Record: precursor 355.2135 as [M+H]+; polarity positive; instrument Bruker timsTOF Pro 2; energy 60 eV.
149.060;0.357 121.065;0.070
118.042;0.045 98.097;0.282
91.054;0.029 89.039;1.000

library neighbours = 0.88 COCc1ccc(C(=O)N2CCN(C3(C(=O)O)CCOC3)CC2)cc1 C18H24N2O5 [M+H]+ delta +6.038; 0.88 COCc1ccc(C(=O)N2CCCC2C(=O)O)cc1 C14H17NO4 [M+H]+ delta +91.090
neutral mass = 354.2056
formula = C20H26N4O2
smiles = COCc1ccc(C(=O)N(Cc2cncnc2)C2CCCNCC2)cc1
